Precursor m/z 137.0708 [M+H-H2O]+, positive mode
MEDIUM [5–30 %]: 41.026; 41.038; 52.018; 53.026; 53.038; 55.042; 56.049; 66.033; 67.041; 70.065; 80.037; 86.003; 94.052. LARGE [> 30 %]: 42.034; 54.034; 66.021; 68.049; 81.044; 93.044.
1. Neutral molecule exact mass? 154.0742
2. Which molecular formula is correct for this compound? C7H10N2O2
3. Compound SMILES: Cn1nc(C(=O)O)cc1CC
4. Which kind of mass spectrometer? Orbitrap ID-X
5. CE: NCE 60
